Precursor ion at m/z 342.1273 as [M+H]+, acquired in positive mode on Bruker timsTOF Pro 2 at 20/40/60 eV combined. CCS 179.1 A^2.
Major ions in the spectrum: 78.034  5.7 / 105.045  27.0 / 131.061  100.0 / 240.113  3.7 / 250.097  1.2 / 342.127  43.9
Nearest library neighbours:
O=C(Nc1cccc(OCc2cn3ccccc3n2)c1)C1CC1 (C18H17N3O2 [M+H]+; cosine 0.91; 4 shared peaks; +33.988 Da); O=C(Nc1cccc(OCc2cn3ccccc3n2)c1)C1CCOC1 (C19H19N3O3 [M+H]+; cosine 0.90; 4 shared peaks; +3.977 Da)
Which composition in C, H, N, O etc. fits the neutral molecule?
C18H19N3O2S
Note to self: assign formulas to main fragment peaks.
240.113 C14H14N3O+; 131.061 C8H7N2+; 78.034 C5H4N+
What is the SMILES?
c1ccc(NC(=O)C(C)SC)cc1OCc1cn2ccccc2n1
